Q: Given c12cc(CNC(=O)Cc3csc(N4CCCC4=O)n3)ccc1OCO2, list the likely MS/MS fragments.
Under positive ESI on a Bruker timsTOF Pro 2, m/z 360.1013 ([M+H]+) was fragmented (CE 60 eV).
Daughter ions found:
strong (>30%): 135.0445 77.0389
medium (5-30%): 105.0338 79.0545
